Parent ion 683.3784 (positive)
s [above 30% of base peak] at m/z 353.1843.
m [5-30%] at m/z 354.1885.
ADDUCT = [2M+Na]+
FORMULA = C19H26N2O3
FRAGMENTS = 353.1843 C19H26N2NaO3+
RDBE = 8
INSTRUMENT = Bruker timsTOF Pro 2
COLLISION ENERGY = 60 eV
CCS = 255.5
